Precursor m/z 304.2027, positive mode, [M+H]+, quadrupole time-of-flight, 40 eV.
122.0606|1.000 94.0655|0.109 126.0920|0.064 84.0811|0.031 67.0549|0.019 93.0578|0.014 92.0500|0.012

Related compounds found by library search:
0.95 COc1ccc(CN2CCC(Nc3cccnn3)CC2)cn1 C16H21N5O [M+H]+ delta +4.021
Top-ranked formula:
C17H25N3O2
Give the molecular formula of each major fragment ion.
126.0920 C7H12NO+, 122.0606 C7H8NO+, 94.0655 C6H8N+, 84.0811 C5H10N+
Groups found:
amide; methoxy; tertiary amine; pyridine; pyrrolidine
Tentative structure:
C1CCC(CN(C(C)=O)C2CC2)N1Cc1ccc(OC)nc1
